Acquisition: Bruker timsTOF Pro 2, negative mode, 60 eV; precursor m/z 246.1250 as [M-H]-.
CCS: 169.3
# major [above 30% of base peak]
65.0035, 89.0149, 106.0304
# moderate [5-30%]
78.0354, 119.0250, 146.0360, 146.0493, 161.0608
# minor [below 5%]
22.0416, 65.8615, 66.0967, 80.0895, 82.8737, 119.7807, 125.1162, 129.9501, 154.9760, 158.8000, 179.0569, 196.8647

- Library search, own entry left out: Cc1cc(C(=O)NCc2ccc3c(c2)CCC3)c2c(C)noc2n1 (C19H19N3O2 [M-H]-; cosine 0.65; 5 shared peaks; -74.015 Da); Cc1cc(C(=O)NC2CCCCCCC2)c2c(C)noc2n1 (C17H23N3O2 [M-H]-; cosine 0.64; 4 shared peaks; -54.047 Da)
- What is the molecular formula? C13H17N3O2
- m/z 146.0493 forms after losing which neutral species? C5H10NO
- Annotated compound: 3,6-dimethyl-N-(2-methylpropyl)-[1,2]oxazolo[5,4-b]pyridine-4-carboxamide
- Elucidated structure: c12c(C(=O)NCC(C)C)cc(C)nc1onc2C
